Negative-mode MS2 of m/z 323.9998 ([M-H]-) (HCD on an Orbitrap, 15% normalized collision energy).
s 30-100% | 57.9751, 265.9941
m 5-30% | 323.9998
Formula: C13H11NO5S2
Precursor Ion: C13H10NO5S2-
Smiles: COc1cc(C=C2SC(=S)NC2=O)ccc1OCC(=O)O
Name: IMR-1A
